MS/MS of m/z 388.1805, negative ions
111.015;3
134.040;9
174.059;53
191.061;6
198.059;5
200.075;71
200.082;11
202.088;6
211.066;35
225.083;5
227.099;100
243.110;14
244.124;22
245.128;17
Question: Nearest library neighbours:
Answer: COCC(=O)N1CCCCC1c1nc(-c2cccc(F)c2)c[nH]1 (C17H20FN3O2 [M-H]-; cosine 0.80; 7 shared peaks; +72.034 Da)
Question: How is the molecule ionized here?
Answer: [M-H]-
Question: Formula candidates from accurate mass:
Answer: C21H28ClN3O2 (+2.0 ppm), C14H25ClFN9O (+5.9 ppm), C24H24FN3O (-6.6 ppm); 77 CHNOPSFCl formulas within 10 ppm
Question: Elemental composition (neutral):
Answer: C24H24FN3O
Question: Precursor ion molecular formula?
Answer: C24H23FN3O-
Question: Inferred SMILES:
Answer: O=C(C1CC1c1ccccc1)N1CCCCC1c1nc(-c2cccc(F)c2)c[nH]1
Question: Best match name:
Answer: 2-[4-(3-fluorophenyl)-1H-imidazol-2-yl]-1-[(1S,2S)-2-phenylcyclopropanecarbonyl]piperidine
Question: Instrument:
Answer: Bruker timsTOF Pro 2
Question: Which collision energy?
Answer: 60 eV
Question: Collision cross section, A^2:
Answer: 203.8
